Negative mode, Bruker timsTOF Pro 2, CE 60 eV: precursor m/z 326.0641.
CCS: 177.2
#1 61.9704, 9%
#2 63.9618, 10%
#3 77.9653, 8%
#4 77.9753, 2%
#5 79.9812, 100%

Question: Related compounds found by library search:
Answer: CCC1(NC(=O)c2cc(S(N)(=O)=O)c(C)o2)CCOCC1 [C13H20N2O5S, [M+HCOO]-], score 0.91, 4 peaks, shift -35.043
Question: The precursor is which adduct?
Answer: [M-H]-
Question: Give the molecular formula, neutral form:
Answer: C13H17N3O3S2
Question: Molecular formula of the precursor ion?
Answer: C13H16N3O3S2-
Question: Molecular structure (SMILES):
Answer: CCOc1ccccc1CNc1nc(C)c(S(N)(=O)=O)s1
